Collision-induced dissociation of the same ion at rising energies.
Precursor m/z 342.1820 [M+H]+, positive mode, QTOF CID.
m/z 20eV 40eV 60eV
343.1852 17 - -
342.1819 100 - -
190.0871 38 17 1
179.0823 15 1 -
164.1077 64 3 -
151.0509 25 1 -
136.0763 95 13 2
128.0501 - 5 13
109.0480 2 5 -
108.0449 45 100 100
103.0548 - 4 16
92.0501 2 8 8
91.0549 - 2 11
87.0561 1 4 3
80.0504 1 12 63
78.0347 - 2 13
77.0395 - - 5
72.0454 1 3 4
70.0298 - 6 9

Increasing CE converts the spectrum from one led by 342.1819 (C19H24N3O3+) to one led by 108.0449 (C6H6NO+).
1. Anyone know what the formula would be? C19H23N3O3
2. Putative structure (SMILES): CCOc1ncccc1CNC(=O)N1CCOCC1c1ccccc1
